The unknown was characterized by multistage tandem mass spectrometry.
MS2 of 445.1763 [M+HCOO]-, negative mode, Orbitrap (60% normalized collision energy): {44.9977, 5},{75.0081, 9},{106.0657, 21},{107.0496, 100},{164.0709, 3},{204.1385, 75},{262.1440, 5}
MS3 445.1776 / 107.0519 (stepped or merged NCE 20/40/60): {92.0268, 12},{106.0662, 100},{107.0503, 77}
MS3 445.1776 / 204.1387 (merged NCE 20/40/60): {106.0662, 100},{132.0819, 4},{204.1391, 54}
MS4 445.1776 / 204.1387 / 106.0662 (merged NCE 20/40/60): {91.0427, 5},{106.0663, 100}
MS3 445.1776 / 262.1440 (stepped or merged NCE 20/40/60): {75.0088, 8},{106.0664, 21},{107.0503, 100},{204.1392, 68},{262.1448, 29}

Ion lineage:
C23H26FN2O6-, minus C10H8FNO5 gives C13H18NO-, minus C6H10O gives C7H8N-
C23H26FN2O6-, minus C8H6FNO3 gives C15H20NO3-
Formula: C22H25FN2O4
Smiles: C(=O)(COc1cccc(C)c1)NC1CCCC(OC(=O)Nc2ccc(F)cc2)C1
